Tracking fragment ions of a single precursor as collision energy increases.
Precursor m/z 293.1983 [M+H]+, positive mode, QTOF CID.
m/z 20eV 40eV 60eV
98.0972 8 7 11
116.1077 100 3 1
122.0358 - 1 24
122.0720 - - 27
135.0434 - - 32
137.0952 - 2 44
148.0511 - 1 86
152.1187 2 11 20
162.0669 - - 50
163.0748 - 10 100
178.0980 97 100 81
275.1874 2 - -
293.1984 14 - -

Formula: C15H24N4O2
Smiles: C1CC1(CO)CN(C)C(=O)Nc1ccc(C(C)(C)C)nn1
Name: 1-(6-tert-butylpyridazin-3-yl)-3-{[1-(hydroxymethyl)cyclopropyl]methyl}-3-methylurea
